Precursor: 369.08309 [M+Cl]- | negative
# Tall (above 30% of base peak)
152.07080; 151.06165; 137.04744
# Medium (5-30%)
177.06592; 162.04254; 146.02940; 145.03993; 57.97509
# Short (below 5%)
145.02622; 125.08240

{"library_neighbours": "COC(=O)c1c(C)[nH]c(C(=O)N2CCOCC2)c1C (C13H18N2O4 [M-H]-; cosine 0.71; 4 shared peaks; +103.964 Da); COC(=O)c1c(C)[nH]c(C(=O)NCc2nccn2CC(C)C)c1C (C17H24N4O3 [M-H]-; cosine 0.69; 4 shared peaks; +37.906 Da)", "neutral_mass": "334.1151", "formula": "C17H19FN2O2S", "fragments": "152.07080 C8H10NO2-; 57.97509 CNS-", "smiles": "COc1cc(NC(=S)NCCc2ccc(F)cc2)cc(OC)c1", "name": "1-(3,5-dimethoxyphenyl)-3-[2-(4-fluorophenyl)ethyl]thiourea", "instrument": "Orbitrap ID-X", "collision_energy": "60% (normalized)"}
